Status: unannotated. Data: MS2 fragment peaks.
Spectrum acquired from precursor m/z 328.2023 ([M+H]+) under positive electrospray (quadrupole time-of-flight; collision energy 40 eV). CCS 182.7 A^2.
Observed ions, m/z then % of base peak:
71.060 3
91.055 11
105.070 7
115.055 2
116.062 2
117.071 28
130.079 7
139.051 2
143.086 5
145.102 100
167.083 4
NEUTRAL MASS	327.1947
PRECURSOR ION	C19H26N3O2+
FRAGMENTS	145.102 C11H13+, 130.079 C10H10+, 117.071 C9H9+, 105.070 C8H9+, 91.055 C7H7+
FORMULA	C19H25N3O2
RDBE	9
SMILES	CCc1noc(CCCC(=O)NC2CCCCc3ccccc32)n1
